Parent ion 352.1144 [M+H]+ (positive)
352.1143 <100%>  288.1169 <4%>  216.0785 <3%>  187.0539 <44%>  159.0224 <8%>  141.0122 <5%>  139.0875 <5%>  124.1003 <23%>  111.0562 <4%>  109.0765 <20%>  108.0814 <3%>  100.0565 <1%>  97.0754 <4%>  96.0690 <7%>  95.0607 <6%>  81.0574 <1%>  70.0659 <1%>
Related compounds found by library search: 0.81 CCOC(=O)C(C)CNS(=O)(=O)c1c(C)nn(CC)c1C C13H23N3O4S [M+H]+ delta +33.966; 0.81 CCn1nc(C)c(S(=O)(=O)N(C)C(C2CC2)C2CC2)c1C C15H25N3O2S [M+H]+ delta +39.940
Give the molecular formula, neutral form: C13H19F2N3O4S
Formula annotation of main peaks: 187.0539 C7H11N2O2S+; 124.1003 C7H12N2+; 109.0765 C6H9N2+
Translate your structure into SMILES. CCn1nc(C)c(S(=O)(=O)N2CCC(C(=O)O)C(F)(F)C2)c1C
Record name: 1-[(1-ethyl-3,5-dimethyl-1H-pyrazol-4-yl)sulfonyl]-3,3-difluoropiperidine-4-carboxylic acid
Which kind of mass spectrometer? Bruker timsTOF Pro 2
Energy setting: stepped 20/40/60 eV
Collision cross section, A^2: 172.3
